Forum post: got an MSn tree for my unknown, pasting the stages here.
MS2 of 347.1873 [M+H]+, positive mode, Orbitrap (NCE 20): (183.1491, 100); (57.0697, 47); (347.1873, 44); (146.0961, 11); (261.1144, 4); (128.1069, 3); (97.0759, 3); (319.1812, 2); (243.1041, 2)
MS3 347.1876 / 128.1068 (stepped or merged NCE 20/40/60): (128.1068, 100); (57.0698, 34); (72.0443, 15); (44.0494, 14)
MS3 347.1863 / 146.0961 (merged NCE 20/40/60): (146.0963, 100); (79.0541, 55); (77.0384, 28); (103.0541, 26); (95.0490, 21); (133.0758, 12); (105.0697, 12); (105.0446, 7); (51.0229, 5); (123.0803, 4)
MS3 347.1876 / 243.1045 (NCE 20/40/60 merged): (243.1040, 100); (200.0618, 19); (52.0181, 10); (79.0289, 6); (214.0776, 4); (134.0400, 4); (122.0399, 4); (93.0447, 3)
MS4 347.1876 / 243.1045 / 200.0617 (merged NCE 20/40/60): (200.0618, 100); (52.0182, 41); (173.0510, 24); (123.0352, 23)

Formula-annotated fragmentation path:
C18H24FN4O2+, minus C11H10FN3O gives C7H14NO+
C18H24FN4O2+, minus C5H12O2 gives C13H12FN4+, minus C2H5N gives C11H7FN3+
{"formula": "C18H23FN4O2", "smiles": "CC(C)(C)C(=O)N1CCN(Cc2noc(-c3ccc(F)cc3)n2)CC1"}
